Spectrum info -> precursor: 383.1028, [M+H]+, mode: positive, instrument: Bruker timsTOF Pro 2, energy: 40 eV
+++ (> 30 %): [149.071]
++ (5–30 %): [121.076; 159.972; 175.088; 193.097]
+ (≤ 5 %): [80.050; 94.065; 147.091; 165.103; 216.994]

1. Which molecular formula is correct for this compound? C17H20Cl2N4O2
2. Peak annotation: 193.097 C10H13N2O2+; 159.972 C6H4Cl2N+; 149.071 C8H9N2O+; 121.076 C7H9N2+
3. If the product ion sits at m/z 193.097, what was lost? C7H8Cl2N2
4. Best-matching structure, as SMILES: CC1Cc2c(nn(C)c2C(=O)N(C)Cc2ncc(Cl)cc2Cl)C(C)O1
